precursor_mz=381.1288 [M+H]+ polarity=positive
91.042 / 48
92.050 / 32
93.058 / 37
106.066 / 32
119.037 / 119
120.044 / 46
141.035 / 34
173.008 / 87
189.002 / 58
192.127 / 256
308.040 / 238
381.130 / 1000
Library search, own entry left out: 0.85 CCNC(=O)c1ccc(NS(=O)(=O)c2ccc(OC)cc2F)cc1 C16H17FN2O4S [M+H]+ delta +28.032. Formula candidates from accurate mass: C15H22F2N2O5S (-0.6 ppm), C18H21FN2O4S (+2.4 ppm), C21H17F5O (+4.1 ppm), C16H21FN6S2 (-10.0 ppm); 144 CHNOPSFCl formulas within 10 ppm. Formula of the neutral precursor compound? C18H21FN2O4S. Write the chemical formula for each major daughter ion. 308.040 C14H11FNO4S+; 189.002 C7H6FO3S+; 173.008 C7H6FO2S+; 120.044 C7H6NO+; 119.037 C7H5NO+; 93.058 C6H7N+; 92.050 C6H6N+; 91.042 C6H5N+. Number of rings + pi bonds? 9. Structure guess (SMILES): CCN(CC)C(=O)c1cccc(NS(=O)(=O)c2ccc(OC)cc2F)c1. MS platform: Bruker timsTOF Pro 2. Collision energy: stepped 20/40/60 eV. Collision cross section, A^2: 187.2.
